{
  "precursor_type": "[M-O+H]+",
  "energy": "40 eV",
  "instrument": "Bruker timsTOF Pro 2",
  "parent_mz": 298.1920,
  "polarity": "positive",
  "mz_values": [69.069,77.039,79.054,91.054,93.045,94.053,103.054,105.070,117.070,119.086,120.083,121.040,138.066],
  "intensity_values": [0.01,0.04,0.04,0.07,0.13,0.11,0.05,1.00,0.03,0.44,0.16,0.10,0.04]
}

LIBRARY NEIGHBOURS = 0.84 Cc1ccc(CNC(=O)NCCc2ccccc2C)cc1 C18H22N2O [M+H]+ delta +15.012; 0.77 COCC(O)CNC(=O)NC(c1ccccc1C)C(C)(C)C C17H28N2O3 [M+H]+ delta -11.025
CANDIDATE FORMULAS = C11H23N9S (-0.2 ppm), C9H25FN7O2P (+1.6 ppm), C18H23N3O2 (+2.0 ppm), C16H28NO3P (-3.3 ppm), C10H27N5O4S (+4.0 ppm); 26 CHNOPSFCl formulas within 10 ppm
FORMULA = C18H23N3O2
PRECURSOR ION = C18H24N3O+
FRAGMENTS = 120.083 C8H10N+, 119.086 C9H11+, 105.070 C8H9+, 94.053 C5H6N2+, 93.045 C5H5N2+
DIAGNOSTIC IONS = 91.054 = benzyl/tropylium, 77.039 = phenyl
SMILES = O=C(NCC(=O)N(C1CC1)C1CCc2ccccc21)NC1CC1
